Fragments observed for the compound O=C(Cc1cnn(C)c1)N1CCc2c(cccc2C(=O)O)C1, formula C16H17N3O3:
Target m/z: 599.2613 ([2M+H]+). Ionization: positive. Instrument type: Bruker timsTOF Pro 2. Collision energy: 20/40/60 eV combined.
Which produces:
95.0611 | 3%; 160.0755 | 2%; 178.0867 | 6%; 282.1235 | 24%; 300.1347 | 100%
